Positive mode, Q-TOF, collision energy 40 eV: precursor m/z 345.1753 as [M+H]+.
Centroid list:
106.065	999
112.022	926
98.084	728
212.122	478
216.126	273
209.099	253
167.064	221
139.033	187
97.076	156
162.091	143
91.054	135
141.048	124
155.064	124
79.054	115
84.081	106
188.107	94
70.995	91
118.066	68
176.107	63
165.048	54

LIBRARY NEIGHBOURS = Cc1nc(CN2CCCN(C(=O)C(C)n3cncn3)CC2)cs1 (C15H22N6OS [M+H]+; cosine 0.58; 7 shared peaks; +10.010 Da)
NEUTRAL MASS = 344.1671
FORMULA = C18H24N4OS
FRAGMENTS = 216.126 C13H16N2O+; 212.122 C10H18N3S+; 167.064 C8H11N2S+; 139.033 C6H7N2S+; 112.022 C5H6NS+; 106.065 C7H8N+; 98.084 C5H10N2+; 97.076 C5H9N2+
NAME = 2-amino-1-{4-[(2-methyl-1,3-thiazol-4-yl)methyl]-1,4-diazepan-1-yl}-2-phenylethan-1-one
SMILES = Cc1nc(CN2CCCN(C(=O)C(N)c3ccccc3)CC2)cs1
